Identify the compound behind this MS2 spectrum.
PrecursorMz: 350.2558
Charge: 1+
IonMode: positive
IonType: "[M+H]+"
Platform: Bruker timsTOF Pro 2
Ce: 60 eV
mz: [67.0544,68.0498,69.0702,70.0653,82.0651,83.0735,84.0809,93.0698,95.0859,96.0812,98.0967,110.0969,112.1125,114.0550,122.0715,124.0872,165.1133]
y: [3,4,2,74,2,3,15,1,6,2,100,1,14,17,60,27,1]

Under [M+H]+, neutral M equals 350.2558 - 1.0073 = 349.2485 Da.
12 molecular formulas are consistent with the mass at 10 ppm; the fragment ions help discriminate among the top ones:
C18H31N5O2 +2.1 ppm, 100%
C13H29F2N9 -8.2 ppm, 76%
C23H31N3 -9.4 ppm, 95%
C18H36FNO2S +9.9 ppm, 81%
Checked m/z 114.0550 again - fits C5H8NO2+ under C18H31N5O2, nothing fits under C23H31N3.
Going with C18H31N5O2 here - most fragments fit it, +2.1 ppm off, RDBE 6.
Interpretation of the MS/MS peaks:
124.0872 C6H10N3+, loss of C12H22N2O2
122.0715 C6H8N3+, loss of C12H24N2O2
114.0550 C5H8NO2+, loss of C13H24N4
112.1125 C7H14N+, loss of C11H18N4O2
98.0967 C6H12N+, loss of C12H20N4O2
84.0809 C5H10N+, loss of C13H22N4O2
70.0653 C4H8N+, loss of C14H24N4O2; pyrrolinium (proline/pyrrolidine immonium)
Observed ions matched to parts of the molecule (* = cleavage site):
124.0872 *C1CCCn2ncnc21
122.0715 *C1CCCn2ncnc21
112.1125 *C(C)CC1CCCN1*
84.0809 *CC1CCCN1*
Structure: CC(CC1CCCN1C(=O)OC(C)(C)C)NC1CCCn2ncnc21 (C18H31N5O2).
